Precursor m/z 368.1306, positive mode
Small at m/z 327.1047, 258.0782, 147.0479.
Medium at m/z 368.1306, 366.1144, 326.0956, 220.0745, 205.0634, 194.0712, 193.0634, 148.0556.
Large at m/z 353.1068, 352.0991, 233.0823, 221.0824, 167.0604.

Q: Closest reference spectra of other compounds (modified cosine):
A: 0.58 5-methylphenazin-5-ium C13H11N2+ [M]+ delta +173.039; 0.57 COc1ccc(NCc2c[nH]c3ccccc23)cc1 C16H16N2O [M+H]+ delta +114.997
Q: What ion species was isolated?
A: [M+H]+
Q: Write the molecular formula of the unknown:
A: C22H14FN5
Q: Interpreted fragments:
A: 353.1068 C21H12FN5+; 352.0991 C21H11FN5+; 221.0824 C13H9N4+; 220.0745 C13H8N4+; 148.0556 C9H7FN+
Q: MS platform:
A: Orbitrap ID-X
Q: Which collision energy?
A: 75% (normalized)
